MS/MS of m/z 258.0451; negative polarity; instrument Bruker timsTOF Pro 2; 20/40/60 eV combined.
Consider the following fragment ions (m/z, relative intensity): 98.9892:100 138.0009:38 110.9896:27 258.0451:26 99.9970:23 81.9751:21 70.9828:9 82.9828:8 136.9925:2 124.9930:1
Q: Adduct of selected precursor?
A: [M-H]-
Q: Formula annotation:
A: C11H9N5OS
Q: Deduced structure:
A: c1ccc(-c2nnc(CSc3nnc[nH]3)o2)cc1
Q: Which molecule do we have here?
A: 2-phenyl-5-[(4H-1,2,4-triazol-3-ylsulfanyl)methyl]-1,3,4-oxadiazole
